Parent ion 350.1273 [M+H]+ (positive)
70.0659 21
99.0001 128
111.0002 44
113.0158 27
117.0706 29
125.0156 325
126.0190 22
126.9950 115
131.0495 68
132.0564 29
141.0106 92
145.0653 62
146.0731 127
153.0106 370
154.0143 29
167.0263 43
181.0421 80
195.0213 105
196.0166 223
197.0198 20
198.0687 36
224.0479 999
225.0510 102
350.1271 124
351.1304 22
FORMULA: C17H20ClN3O3
SMILES: O(c1ccccc1Cl)C1CCN(C(=O)Nc2c(C)noc2CC)C1
INSTRUMENT: Bruker timsTOF Pro 2
COLLISION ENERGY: stepped 20/40/60 eV
CCS: 181.0
